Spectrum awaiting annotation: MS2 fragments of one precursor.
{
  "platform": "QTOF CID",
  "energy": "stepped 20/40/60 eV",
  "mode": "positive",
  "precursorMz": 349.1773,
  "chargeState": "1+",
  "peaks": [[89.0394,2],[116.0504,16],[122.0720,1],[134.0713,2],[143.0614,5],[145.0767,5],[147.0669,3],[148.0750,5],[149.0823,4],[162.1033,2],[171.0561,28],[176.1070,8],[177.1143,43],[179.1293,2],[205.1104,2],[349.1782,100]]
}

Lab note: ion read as [M+H]+, so M = 349.1773 - 1.0073 = 348.1700 Da.
Accurate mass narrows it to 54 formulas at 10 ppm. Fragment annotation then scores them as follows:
C19H20N6O +0.5 ppm, 100%
C16H21FN6O2 -2.8 ppm, 100%
C14H20F4N6 +4.2 ppm, 96%
C17H25N4O2P -4.3 ppm, 100%
C18H25ClN4O -4.8 ppm, 100%
Fragment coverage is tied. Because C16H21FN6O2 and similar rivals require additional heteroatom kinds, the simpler C19H20N6O is chosen (+0.5 ppm; RDBE 13).
Here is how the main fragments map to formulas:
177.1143 C9H13N4+, loss of C10H8N2O
171.0561 C10H7N2O+, loss of C9H14N4
149.0823 C7H9N4+, loss of C12H12N2O
145.0767 C9H9N2+, loss of C10H12N4O
143.0614 C9H7N2+, loss of C10H14N4O
With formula C19H20N6O, the structure that explains the spectrum is CCNc1cc2c(nn1)CCN(C(=O)c1cncn1-c1ccccc1)C2.
